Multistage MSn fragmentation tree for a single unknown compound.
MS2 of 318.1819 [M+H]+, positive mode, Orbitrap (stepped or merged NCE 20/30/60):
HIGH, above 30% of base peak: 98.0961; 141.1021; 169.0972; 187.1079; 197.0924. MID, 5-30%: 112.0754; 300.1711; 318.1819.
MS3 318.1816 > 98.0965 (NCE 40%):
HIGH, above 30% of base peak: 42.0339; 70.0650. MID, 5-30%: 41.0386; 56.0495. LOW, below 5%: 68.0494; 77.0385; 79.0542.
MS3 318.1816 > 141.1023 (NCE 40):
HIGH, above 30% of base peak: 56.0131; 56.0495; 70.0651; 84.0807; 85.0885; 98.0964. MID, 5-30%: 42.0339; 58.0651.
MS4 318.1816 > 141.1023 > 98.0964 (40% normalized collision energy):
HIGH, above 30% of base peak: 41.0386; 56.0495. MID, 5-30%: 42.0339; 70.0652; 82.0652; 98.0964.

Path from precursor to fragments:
C17H24N3O3+ -(C11H12N2O3)-> C6H12N+
C17H24N3O3+ -(C10H11NO2)-> C7H13N2O+ -(CHNO)-> C6H12N+
Question: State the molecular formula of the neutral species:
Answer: C17H23N3O3
Question: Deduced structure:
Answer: CCC1(CC)NC(=O)N(CC(=O)Nc2cc(C)cc(C)c2)C1=O
Question: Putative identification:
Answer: 2-(4,4-diethyl-2,5-dioxoimidazolidin-1-yl)-N-(3,5-dimethylphenyl)acetamide
